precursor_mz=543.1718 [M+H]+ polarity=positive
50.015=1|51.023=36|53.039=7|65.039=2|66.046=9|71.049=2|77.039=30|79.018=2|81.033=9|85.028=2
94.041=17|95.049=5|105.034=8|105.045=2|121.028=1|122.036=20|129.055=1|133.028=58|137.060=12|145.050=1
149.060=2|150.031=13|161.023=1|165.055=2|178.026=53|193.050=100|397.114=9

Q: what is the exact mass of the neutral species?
542.1636
Suggest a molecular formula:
C24H30O14
Which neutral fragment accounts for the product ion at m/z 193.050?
C14H22O10
Signature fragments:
77.039 = phenyl
Q: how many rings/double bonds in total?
10
What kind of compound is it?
Coumarins and derivatives / Coumarin glycosides
Structural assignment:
COc1cc2ccc(=O)oc2cc1OC1OC(COC2OC(C)C(O)C(O)C2O)C(O)C(OC(C)=O)C1O
Which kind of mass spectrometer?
Orbitrap ID-X, MSn scans merged into one pseudo-MS2
CE:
NCE 15/20/40/60 merged
